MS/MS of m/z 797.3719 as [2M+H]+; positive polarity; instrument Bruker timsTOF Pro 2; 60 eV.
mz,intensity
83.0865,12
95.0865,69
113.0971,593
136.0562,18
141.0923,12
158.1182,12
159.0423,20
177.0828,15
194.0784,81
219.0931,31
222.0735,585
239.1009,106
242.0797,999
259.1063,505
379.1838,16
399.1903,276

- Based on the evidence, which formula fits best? C20H25F3N2O3
- RDBE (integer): 8
- Structural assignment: CCC1(C(=O)NC2CC(=O)N(Cc3ccccc3C(F)(F)F)C2)CCOCC1
